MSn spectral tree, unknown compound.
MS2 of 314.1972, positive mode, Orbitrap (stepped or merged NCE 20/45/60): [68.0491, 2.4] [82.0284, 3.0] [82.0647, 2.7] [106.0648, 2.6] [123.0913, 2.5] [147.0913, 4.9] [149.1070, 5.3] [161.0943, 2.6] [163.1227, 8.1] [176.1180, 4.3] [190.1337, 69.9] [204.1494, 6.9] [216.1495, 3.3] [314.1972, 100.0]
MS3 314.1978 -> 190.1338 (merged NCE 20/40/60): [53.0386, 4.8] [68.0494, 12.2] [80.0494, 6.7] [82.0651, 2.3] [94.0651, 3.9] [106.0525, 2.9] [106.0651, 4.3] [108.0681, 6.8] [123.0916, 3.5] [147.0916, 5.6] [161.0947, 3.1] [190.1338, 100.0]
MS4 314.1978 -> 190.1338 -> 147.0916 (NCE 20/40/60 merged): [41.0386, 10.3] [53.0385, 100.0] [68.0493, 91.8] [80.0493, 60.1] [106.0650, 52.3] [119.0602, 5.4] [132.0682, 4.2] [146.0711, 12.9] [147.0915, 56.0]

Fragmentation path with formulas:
C17H24N5O+ -(C6H8N2O)-> C11H16N3+ -(C2H5N)-> C9H11N2+
1. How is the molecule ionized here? [M+H]+
2. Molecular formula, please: C17H23N5O
3. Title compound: 2-cyclopropyl-4,5-dimethyl-6-{4-[(1,3-oxazol-4-yl)methyl]piperazin-1-yl}pyrimidine
4. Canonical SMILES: Cc1nc(C2CC2)nc(N2CCN(Cc3cocn3)CC2)c1C
